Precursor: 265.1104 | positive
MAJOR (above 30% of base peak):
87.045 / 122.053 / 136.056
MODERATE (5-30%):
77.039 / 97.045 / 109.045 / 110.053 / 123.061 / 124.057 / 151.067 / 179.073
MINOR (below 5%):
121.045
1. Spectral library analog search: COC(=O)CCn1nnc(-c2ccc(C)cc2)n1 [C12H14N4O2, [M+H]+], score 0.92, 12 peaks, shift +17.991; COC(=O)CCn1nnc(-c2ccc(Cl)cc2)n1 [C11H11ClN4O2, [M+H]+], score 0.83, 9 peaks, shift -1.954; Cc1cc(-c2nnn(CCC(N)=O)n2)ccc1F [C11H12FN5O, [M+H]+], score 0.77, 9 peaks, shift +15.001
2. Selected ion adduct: [M+H]+
3. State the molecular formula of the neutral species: C12H13FN4O2
4. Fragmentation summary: 179.073 C8H8FN4+, 109.045 C7H6F+, 97.045 C6H6F+, 87.045 C4H7O2+, 77.039 C6H5+
5. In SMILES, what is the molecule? COC(=O)CCn1nnc(-c2ccc(F)c(C)c2)n1
6. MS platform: Bruker timsTOF Pro 2
7. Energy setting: 40 eV
8. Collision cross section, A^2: 158.9
